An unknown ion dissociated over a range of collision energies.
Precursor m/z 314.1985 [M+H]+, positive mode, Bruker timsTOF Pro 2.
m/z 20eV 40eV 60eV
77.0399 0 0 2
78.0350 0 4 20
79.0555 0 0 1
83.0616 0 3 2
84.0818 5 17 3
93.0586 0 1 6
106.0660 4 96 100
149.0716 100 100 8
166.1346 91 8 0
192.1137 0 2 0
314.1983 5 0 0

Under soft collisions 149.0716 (C8H9N2O+) leads; under hard collisions 106.0660 (C7H8N+) leads.
fragments: 166.1346 C9H16N3+; 149.0716 C8H9N2O+; 106.0660 C7H8N+; 84.0818 C5H10N+; 78.0350 C5H4N+
formula: C17H23N5O
smiles: c1ccnc(CCNC(=O)N2CCC(n3cc(C)cn3)CC2)c1
name: 4-(4-methyl-1H-pyrazol-1-yl)-N-[2-(pyridin-2-yl)ethyl]piperidine-1-carboxamide
